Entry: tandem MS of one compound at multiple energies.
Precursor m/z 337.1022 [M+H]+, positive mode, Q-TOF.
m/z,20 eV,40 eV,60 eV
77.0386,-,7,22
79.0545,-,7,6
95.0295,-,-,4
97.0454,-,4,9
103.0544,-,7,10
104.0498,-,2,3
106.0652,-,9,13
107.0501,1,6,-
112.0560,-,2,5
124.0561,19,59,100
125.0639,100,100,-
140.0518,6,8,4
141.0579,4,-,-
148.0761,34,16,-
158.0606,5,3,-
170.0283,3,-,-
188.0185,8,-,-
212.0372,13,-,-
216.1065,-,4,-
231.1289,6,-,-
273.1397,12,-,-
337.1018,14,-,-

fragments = 212.0372 C9H10NO3S+, 148.0761 C9H10NO+, 124.0561 C7H7FN+, 106.0652 C7H8N+, 77.0386 C6H5+
formula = C16H17FN2O3S
smiles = CC(=O)Nc1cc(S(=O)(=O)Nc2ccc(C)c(F)c2)ccc1C
